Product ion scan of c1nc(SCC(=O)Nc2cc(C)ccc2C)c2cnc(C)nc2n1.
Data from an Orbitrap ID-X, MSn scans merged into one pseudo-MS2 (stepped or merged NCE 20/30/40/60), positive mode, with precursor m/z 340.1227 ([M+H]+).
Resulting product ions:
340.122	100
298.112	13
271.101	43
266.140	70
230.075	17
225.114	25
198.103	13
179.039	30
178.068	25
152.028	32
134.096	19
132.081	23
